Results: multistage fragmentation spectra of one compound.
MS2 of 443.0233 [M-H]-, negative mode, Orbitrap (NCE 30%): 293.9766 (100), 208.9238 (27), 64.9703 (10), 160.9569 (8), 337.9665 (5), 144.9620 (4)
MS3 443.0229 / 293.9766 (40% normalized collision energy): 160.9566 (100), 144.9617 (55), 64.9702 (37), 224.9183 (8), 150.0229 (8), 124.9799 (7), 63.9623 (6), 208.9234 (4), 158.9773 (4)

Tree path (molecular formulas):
C18H17Cl2N2O5S-, minus C8H7NO2 gives C10H10Cl2NO3S-
Q: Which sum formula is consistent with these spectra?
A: C18H18Cl2N2O5S
Q: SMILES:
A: C1CN(S(=O)(=O)c2cc(C(=O)Nc3ccc(OC)cc3)c(Cl)cc2Cl)CCO1
